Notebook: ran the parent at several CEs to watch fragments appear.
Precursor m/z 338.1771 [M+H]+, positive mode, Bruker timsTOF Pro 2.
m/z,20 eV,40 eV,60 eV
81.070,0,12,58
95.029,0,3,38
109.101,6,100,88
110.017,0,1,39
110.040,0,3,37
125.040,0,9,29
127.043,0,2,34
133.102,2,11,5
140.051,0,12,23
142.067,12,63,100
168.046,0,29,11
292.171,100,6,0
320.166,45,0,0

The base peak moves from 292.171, C17H23FNO2+, at the lowest energy to 142.067, C7H9FNO+, at the highest.
Q: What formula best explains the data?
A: C18H24FNO4
Q: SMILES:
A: COc1cc(F)cc(NC(=O)C(C)(CC(=O)O)C2CCCCC2)c1
